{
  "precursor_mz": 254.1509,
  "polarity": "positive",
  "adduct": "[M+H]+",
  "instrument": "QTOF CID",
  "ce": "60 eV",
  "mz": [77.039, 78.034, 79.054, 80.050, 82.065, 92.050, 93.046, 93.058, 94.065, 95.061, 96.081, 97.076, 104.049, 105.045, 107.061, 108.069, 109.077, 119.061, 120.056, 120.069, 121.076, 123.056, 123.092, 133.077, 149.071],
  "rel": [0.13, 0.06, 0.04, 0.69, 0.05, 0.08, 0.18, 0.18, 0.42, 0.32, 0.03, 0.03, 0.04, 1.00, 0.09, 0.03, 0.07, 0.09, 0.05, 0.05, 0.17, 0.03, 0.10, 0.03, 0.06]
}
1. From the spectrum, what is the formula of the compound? C12H19N3O3
2. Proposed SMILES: CC1Cc2c(nn(C)c2C(=O)NCCO)C(C)O1
